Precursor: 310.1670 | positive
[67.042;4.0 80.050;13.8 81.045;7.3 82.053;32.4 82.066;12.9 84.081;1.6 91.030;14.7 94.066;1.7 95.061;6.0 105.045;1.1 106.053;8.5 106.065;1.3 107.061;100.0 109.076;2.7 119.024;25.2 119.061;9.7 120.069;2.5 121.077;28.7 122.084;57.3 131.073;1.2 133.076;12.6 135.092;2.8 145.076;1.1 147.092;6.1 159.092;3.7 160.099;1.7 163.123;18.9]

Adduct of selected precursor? [M+H]+
Formulas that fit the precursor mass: C17H19N5O (+2.5 ppm), C14H23N5OS (-8.4 ppm), C15H29Cl2NO (-9.4 ppm); 21 CHNOPSFCl formulas within 10 ppm
Formula: C17H19N5O
Predicted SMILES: N#Cc1ccc(C(=O)N2CC(C)(C)C2c2nccn2C2CC2)[nH]1
MS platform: Bruker timsTOF Pro 2
Collision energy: 60 eV
Collision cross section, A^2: 177.7
